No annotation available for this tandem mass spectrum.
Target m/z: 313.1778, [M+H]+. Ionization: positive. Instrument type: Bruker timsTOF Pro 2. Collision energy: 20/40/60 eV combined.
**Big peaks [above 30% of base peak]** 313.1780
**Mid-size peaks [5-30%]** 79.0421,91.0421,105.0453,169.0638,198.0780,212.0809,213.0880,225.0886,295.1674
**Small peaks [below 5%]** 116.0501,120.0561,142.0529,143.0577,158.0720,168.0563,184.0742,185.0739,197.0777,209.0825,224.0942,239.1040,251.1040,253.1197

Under [M+H]+, neutral M equals 313.1778 - 1.0073 = 312.1705 Da.
Searched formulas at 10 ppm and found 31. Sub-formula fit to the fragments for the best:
C13H21FN6O2 -1.5 ppm, 54%
C16H20N6O +2.1 ppm, 92%
C12H25FN2O6 +2.8 ppm, 55%
C14H25N4O2P -3.2 ppm, 79%
C15H24N2O5 +6.4 ppm, 78%
The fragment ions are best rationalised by C16H20N6O (delta +2.1 ppm, RDBE 10).
Main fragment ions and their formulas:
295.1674 C16H19N6+, loss of water (H2O)
251.1040 C13H11N6+, loss of C3H10O
225.0886 C11H9N6+, loss of C5H12O
213.0880 C10H9N6+, loss of C6H12O
198.0780 C10H8N5+, loss of C6H13NO
79.0421 C5H5N+, loss of C11H16N5O
Assigned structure CC(C)CC(O)CNc1ccc2nnc(-c3ccncc3)n2n1; molecular formula C16H20N6O.
